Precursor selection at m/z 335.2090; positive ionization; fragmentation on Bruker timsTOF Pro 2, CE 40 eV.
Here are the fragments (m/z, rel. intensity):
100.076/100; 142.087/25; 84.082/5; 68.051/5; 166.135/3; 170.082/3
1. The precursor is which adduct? [M+H]+
2. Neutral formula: C17H26N4O3
3. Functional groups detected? amide; methoxy; piperidine; pyrrolidine; pyrazole
4. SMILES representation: COC1CC(C(=O)N2CCCC(n3cc(C)cn3)C2)N(C(C)=O)C1
